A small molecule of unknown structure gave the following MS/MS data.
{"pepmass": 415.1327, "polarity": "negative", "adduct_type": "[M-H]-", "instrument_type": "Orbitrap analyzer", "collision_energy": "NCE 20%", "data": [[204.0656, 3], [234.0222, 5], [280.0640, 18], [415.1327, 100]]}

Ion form [M-H]-; neutral M computed as 415.1327 + 1.0073 = 416.1400.
Taking C21H24N2O5S from the 98 candidates at 5 ppm (-1.5 ppm error, RDBE 11).
Product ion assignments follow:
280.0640 C13H14NO4S-, loss of C8H9NO
234.0222 C11H8NO3S-, loss of C10H15NO2
204.0656 C11H10NO3-, loss of C10H13NO2S
Observed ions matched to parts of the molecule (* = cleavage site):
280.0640 *C(=O)CC(*)C(=O)Nc1sc(CC)cc1C(=O)OCC
204.0656 *Oc1ccc(N2CC(C(*)=O)CC2=O)cc1
The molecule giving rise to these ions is CCOC(=O)c1cc(CC)sc1NC(=O)C1CC(=O)N(c2ccc(OC)cc2)C1 (C21H24N2O5S).
